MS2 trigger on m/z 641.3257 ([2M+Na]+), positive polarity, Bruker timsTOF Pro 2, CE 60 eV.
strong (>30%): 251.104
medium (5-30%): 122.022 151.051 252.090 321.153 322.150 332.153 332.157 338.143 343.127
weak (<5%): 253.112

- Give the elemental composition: C15H23N3O4
- The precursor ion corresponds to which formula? C30H46N6NaO8+
- Tentative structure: COCC1CN(C(=O)c2cc(C(N)=O)cn2C)CC(C)(C)O1
